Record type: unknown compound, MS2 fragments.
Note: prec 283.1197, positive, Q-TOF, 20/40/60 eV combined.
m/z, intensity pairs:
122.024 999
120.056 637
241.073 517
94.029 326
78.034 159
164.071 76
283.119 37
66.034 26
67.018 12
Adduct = [M+H]+
Neutral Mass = 282.1117
Neutral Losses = C3H6 (propene) to 241.073
Formula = C15H14N4O2
Smiles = CC(C)Oc1ncccc1-c1nc(-c2ccccn2)no1
Name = 2-(propan-2-yloxy)-3-[3-(pyridin-2-yl)-1,2,4-oxadiazol-5-yl]pyridine
